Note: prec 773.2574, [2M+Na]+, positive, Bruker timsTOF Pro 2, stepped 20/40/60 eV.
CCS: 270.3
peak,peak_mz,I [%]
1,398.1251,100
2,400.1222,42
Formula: C19H22ClN3O3.
